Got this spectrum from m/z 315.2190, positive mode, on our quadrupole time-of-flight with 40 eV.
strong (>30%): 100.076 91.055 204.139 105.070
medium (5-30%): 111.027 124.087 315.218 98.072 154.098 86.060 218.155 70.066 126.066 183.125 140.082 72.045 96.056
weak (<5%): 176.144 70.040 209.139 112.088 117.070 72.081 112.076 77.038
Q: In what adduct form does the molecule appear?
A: [M+H]+
Q: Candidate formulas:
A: C15H27FN4O2 (-0.3 ppm), C18H26N4O (+3.4 ppm), C15H30N4OS (-7.3 ppm), C11H23FN10 (+8.3 ppm); 13 CHNOPSFCl formulas within 10 ppm
Q: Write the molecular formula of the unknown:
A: C18H26N4O
Q: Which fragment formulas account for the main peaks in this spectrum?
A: 204.139 C13H18NO+, 100.076 C5H10NO+, 91.055 C7H7+
Q: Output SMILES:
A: c1ccccc1C(C)CCN1CCOC(c2nncn2CC)C1
